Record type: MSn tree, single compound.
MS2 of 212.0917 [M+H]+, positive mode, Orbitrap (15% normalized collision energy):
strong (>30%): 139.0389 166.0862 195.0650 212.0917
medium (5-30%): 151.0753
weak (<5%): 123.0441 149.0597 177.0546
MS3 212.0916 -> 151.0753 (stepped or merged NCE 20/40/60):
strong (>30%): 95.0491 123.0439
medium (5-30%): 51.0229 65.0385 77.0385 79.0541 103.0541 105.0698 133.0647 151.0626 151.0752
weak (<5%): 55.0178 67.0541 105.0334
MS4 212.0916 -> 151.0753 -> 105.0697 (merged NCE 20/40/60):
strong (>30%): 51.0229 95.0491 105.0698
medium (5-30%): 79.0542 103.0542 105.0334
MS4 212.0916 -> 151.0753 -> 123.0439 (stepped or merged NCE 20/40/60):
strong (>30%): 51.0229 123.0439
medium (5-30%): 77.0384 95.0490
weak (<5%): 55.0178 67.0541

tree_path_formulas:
C10H14NO4+ -(CH3NO2)-> C9H11O2+ -(CH2O2)-> C8H9+
C10H14NO4+ -(CH3NO2)-> C9H11O2+ -(C2H4)-> C7H7O2+
Question: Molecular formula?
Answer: C10H13NO4
Question: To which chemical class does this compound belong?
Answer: Phenylpropanoids and polyketides / Phenylpropanoic acids
Question: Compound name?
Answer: methyldopa
Question: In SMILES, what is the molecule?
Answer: CC(N)(Cc1ccc(O)c(O)c1)C(=O)O
